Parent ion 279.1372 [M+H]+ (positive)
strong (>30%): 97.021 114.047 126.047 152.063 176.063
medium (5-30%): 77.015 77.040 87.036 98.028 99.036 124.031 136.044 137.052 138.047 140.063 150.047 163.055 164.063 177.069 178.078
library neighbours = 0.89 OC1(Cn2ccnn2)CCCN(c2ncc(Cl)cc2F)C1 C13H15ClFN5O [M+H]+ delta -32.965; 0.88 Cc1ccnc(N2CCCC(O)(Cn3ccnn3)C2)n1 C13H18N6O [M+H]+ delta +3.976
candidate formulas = C12H15FN6O (+2.8 ppm), C10H20FN4O2P (-3.1 ppm), C12H23FN2S2 (+4.5 ppm), C12H18N6S (-5.2 ppm), C14H21F3S (-6.1 ppm); 22 CHNOPSFCl formulas within 10 ppm
formula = C12H15FN6O
smiles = OC1(Cn2ccnn2)CCCN(c2ncc(F)cn2)C1
instrument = Bruker timsTOF Pro 2
collision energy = 60 eV
ccs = 154.3
